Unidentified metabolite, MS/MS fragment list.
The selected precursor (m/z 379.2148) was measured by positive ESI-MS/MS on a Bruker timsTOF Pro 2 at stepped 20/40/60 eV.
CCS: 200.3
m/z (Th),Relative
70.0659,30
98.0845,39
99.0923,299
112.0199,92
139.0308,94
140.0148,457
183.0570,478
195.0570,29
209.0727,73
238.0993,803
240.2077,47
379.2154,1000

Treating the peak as [M+H]+ leaves a neutral of 379.2148 - 1.0073 = 378.2075 Da.
Taking C19H27FN4O3 from the 50 candidates at 10 ppm (+2.1 ppm error, RDBE 8).
Fragment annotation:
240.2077 C13H26N3O+, loss of C6H2FNO2
238.0993 C11H13FN3O2+, loss of C8H15NO
209.0727 C10H10FN2O2+, loss of C9H18N2O
183.0570 C8H8FN2O2+, loss of C11H20N2O
140.0148 C6H3FNO2+, loss of C13H25N3O
139.0308 C6H4FN2O+, loss of C13H24N2O2
112.0199 C5H3FNO+, loss of C14H25N3O2
99.0923 C5H11N2+, loss of C14H17FN2O3
98.0845 C5H10N2+, loss of C14H18FN2O3
For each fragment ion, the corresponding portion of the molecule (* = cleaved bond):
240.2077 *N1CCN(CC(=O)NC2CCC(C)CC2)CC1
238.0993 *CN1CCN(C(=O)c2cc(F)c[nH]c2=O)CC1
209.0727 *CCN(CC*)C(=O)c1cc(F)c[nH]c1=O
140.0148 *C(=O)c1cc(F)c[nH]c1=O
Final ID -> CC1CCC(NC(=O)CN2CCN(C(=O)c3cc(F)c[nH]c3=O)CC2)CC1 | C19H27FN4O3
